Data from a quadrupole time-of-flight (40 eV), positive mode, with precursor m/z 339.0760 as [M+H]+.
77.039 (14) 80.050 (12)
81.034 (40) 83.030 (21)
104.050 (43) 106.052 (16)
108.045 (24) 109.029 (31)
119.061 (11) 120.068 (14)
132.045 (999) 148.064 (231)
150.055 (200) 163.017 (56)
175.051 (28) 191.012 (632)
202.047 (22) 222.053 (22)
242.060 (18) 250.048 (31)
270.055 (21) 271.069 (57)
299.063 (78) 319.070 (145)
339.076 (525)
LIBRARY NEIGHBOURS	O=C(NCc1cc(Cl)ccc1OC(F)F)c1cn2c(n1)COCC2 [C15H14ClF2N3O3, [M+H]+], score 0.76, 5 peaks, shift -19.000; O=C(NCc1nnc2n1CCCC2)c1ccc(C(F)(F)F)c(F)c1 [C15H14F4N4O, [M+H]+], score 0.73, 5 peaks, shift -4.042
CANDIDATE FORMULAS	C21H10N2O3 (-1.2 ppm), C14H15F4O3P (-2.3 ppm), C16H10F4N2O2 (+2.6 ppm), C12H19ClN2O5S (-4.7 ppm), C15H12F2N2O5 (-8.0 ppm); 111 CHNOPSFCl formulas within 10 ppm
FORMULA	C16H10F4N2O2
FRAGMENTS	319.070 C16H10F3N2O2+; 299.063 C16H9F2N2O2+; 191.012 C8H3F4O+; 163.017 C7H3F4+; 148.064 C8H8N2O+; 132.045 C8H6NO+; 104.050 C7H6N+
NEUTRAL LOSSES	FH (hydrogen fluoride) to 319.070
SMILES	Cc1nc2ccc(NC(=O)c3ccc(F)cc3C(F)(F)F)cc2o1
